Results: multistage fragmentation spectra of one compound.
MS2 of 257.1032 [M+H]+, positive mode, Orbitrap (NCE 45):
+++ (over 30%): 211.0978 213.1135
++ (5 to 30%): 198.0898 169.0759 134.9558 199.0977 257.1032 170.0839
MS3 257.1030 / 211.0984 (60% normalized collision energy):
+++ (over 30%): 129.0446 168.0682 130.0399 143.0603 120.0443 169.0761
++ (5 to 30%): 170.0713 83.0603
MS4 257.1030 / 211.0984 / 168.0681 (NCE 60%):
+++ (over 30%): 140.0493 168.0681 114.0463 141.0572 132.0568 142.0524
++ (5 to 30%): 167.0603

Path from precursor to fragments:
C13H13N4O2+, minus CH2O2 gives C12H11N4+, minus CH3N2 gives C11H8N2+
{"formula": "C13H12N4O2", "smiles": "Cn1ccc(-c2nc3ccccc3n2CC(=O)O)n1"}
